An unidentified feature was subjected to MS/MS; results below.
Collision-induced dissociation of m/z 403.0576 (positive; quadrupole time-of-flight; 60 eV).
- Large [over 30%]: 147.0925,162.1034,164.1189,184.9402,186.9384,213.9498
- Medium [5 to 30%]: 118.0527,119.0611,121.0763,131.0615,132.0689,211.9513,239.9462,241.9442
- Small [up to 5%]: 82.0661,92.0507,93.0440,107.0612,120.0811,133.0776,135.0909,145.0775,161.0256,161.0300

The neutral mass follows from [M+H]+ as 403.0576 - 1.0073 = 402.0503 Da.
Elemental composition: C18H16BrFN4O, +2.9 ppm, RDBE 12.
Observed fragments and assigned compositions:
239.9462 C9H4BrFNO+, loss of C9H13N3
211.9513 C8H4BrFN+, loss of C10H13N3O
121.0763 C7H9N2+, loss of C11H8BrFN2O
118.0527 C7H6N2+, loss of C11H11BrFN2O
82.0661 C5H8N+, loss of C13H9BrFN3O
Which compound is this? 6-bromo-4-fluoro-2-[4-(pyrazin-2-yl)piperidine-1-carbonyl]-1H-indole, C18H16BrFN4O, SMILES O=C(c1cc2c(F)cc(Br)cc2[nH]1)N1CCC(c2cnccn2)CC1.
